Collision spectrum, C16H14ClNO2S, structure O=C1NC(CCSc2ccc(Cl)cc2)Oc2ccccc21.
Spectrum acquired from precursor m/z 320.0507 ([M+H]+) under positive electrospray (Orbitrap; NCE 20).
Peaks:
[56.0493] 15 (C3H6N+) / [79.0208] 5
[121.0281] 53 (C7H5O2+) / [138.0547] 20 (C7H8NO2+)
[148.0336] 3 (C9H8S+) / [156.9872] 10 (C7H6ClS+)
[176.0705] 5 (C10H10NO2+) / [183.0029] 100 (C9H8ClS+)
[200.0294] 55 (C9H11ClNS+) / [215.0254] 3
